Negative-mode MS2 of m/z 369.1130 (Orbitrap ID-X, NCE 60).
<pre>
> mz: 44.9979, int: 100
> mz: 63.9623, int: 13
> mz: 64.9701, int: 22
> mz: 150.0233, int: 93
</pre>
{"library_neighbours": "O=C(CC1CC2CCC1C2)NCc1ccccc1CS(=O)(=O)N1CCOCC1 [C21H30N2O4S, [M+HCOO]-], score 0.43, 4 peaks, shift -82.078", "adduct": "[M+HCOO]-", "neutral_mass": "324.1144", "formula": "C15H20N2O4S", "fragments": "150.0233 C4H8NO3S-; 64.9701 HO2S-; 63.9623 O2S-", "smiles": "N(C(=O)c1cc(S(=O)(=O)N2CCOCC2)ccc1C)C1CC1"}
